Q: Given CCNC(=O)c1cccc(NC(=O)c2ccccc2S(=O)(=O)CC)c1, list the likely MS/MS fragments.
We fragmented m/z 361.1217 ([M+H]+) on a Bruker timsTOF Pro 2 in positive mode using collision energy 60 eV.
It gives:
76.0309 (164, C6H4+), 77.0384 (79, C6H5+), 85.0109 (106), 97.0110 (246, C5H5S+), 104.0258 (727, C7H4O+), 113.0060 (182, C5H5OS+), 120.0208 (85), 121.0288 (150), 141.0007 (109, C6H5O2S+), 151.9932 (130, C7H4O2S+), 168.9959 (999, C7H5O3S+), 170.9933 (63)
CCS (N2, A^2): 178.4
